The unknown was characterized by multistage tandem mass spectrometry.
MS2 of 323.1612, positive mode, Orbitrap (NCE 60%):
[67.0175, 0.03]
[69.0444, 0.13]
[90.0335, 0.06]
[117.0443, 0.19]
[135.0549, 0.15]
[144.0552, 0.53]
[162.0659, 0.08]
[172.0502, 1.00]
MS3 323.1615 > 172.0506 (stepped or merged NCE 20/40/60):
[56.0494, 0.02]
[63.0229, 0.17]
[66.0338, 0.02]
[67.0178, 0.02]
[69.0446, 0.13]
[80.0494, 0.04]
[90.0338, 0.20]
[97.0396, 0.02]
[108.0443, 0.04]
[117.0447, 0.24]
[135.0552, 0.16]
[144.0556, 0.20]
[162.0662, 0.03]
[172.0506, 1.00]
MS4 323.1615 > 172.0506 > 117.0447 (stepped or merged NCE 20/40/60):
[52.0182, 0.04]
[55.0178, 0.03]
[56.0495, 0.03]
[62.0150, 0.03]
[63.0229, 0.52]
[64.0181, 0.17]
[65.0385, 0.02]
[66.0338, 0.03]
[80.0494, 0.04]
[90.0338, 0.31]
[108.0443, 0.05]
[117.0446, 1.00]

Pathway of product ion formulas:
C17H19N6O+ -(C8H13N3)-> C9H6N3O+ -(C2HNO)-> C7H5N2+
1. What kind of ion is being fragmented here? [M+H]+
2. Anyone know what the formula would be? C17H18N6O
3. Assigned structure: O=C(c1ccc(-n2cccn2)nc1)N1CCCC(c2ccn[nH]2)C1
